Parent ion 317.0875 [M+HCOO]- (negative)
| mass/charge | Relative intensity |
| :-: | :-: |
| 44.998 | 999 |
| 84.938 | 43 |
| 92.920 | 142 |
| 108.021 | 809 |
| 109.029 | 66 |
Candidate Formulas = C12H16O7 (-1.1 ppm), C8H21ClN4S2 (-1.2 ppm), C11H11F3N4O (+2.9 ppm), C9H8N10O (+3.8 ppm); 16 CHNOPSFCl formulas within 5 ppm
Formula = C12H16O7
Fragments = 109.029 C6H5O2-; 108.021 C6H4O2-; 44.998 CHO2-
Class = Carbohydrates and carbohydrate conjugates
Groups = phenol; alcohol; glycoside; benzene ring
Smiles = OCC1OC(Oc2ccc(O)cc2)C(O)C(O)C1O
Reported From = Arctostaphylos uva-ursi, Pyrus communis, Viburnum dilatatum, Vaccinium arctostaphylos and others
Instrument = Orbitrap ID-X
Collision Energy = NCE 60%
